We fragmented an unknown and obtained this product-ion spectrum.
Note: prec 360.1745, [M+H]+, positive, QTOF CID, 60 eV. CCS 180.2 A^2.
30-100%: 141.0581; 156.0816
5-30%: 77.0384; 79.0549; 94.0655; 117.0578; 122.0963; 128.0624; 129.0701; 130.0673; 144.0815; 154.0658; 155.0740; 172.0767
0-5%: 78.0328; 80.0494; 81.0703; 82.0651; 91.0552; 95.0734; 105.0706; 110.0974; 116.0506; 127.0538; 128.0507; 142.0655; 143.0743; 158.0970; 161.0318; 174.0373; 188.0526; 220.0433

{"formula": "C19H25N3O2S", "smiles": "Cc1cc(C)c2cccnc2c1S(=O)(=O)N1CC(CN)CC12CCC2", "name": "1-{5-[(5,7-dimethylquinolin-8-yl)sulfonyl]-5-azaspiro[3.4]octan-7-yl}methanamine"}
